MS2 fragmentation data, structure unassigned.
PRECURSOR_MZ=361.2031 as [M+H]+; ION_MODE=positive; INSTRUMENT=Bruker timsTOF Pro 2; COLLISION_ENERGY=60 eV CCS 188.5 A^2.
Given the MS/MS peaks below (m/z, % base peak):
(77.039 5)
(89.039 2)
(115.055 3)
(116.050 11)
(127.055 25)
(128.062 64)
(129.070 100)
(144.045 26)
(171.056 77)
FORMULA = C22H24N4O
SMILES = CN(C)C1(CNC(=O)c2c[nH]nc2-c2ccccc2)Cc2ccccc2C1
